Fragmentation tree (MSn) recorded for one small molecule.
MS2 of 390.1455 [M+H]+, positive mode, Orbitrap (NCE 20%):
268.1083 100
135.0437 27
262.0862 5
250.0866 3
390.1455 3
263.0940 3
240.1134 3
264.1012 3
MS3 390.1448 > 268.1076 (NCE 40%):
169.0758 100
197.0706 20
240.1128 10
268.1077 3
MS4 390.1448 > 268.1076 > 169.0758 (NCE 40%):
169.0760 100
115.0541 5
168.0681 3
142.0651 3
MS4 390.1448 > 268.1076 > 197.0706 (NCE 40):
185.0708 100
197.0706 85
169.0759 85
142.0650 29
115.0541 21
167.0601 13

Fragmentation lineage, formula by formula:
C22H20N3O4+ -(C7H6O2)-> C15H14N3O2+ -(C4H5NO2)-> C11H9N2+
C22H20N3O4+ -(C7H6O2)-> C15H14N3O2+ -(C3H5NO)-> C12H9N2O+
1. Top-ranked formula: C22H19N3O4
2. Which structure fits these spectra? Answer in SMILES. CN1CC(=O)N2C(Cc3c([nH]c4ccccc34)C2c2ccc3c(c2)OCO3)C1=O
3. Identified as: Tadalafil
